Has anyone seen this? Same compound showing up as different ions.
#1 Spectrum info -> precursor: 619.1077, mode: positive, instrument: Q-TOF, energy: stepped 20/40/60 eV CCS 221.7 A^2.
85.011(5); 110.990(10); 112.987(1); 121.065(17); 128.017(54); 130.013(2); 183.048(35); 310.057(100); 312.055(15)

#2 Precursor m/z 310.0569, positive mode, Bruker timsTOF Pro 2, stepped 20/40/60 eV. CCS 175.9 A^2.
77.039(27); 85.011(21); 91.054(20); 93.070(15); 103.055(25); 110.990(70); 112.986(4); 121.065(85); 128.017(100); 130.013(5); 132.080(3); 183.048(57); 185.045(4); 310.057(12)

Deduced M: 309.0502 from 619.1077 as [2M+H]+; 309.0496 from 310.0569 as [M+H]+.
{"formula": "C14H15NO3S2", "fragments": "from the [2M+H]+ precursor, 310.057 C14H16NO3S2+; 183.048 C9H11O2S+; 128.017 C5H6NOS+; 110.990 C5H3OS+; 85.011 C4H5S+", "smiles": "CC(NC(=O)c1cccs1)c1ccc(S(C)(=O)=O)cc1"}
